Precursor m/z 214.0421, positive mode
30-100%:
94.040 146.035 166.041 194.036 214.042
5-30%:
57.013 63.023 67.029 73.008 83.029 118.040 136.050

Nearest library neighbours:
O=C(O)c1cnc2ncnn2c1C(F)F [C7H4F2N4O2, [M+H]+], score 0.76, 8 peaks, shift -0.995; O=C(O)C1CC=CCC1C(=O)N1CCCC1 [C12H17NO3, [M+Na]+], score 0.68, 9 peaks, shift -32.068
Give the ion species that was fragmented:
[M+H]+
Monoisotopic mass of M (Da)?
213.0350
Candidate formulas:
C8H5F2N3O2 (-0.7 ppm), C13H8ClN (+1.4 ppm), C9H9FNO2P (-3.1 ppm), C5H12ClN3O2S (+4.5 ppm), C11H4FN3O (+4.6 ppm); 6 CHNOPSFCl formulas within 5 ppm
Formula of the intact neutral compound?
C8H5F2N3O2
Annotated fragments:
194.036 C8H5FN3O2+, 166.041 C7H5FN3O+, 146.035 C7H4N3O+, 136.050 C6H6N3O+, 118.040 C6H4N3+
Candidate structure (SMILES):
O=C(O)c1cnc2ccnn2c1C(F)F
MS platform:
Orbitrap ID-X, MSn scans merged into one pseudo-MS2
CE:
merged NCE 20/30/40/60
